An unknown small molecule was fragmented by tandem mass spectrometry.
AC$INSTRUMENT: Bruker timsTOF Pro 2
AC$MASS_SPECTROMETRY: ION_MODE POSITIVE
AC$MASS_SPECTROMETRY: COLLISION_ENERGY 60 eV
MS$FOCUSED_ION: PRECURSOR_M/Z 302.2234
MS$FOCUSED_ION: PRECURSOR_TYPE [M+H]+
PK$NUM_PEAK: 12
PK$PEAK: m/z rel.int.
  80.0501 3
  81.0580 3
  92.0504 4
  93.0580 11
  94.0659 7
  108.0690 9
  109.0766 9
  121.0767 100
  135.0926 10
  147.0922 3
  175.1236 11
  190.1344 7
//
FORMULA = C18H27N3O
SMILES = Cc1cc(N2CCC(NC(=O)CC3CCCC3)CC2)ccn1
